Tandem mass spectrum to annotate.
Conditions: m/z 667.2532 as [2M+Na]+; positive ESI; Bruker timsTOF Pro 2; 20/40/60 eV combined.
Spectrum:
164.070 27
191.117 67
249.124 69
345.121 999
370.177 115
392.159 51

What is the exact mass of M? 322.1317. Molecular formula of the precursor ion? C38H36N4NaO6+. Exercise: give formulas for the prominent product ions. 345.121 C19H18N2NaO3+. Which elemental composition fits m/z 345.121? C19H18N2NaO3+. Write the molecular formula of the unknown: C19H18N2O3. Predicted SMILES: N#Cc1ccccc1-c1ccccc1C(=O)NCC1COCCO1.
